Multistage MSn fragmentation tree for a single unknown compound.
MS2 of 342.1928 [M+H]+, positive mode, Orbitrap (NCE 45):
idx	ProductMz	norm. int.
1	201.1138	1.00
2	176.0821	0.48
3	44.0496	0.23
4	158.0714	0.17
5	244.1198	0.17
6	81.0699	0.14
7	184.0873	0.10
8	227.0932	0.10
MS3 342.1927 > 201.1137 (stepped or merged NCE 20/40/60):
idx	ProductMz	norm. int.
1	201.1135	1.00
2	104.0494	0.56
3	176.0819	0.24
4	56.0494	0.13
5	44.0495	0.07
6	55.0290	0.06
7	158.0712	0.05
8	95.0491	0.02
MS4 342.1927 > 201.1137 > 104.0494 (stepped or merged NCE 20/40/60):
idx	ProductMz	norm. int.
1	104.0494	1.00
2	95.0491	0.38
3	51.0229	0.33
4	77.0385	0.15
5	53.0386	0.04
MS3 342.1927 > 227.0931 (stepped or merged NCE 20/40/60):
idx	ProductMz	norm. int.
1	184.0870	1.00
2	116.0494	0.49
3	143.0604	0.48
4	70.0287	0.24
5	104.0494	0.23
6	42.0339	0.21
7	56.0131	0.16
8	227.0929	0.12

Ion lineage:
C18H24N5O2+ -(C7H11NO2)-> C11H13N4+ -(C4H7N3)-> C7H6N+
C18H24N5O2+ -(C6H13NO)-> C12H11N4O+
FORMULA: C18H23N5O2
SMILES: O=C(NC1CCC(O)CC1)N1CCn2c(nnc2-c2ccccc2)C1
